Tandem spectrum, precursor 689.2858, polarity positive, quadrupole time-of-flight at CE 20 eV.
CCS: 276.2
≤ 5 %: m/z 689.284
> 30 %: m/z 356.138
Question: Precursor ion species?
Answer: [2M+Na]+
Question: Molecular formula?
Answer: C20H19N3O2
Question: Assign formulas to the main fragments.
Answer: 356.138 C20H19N3NaO2+
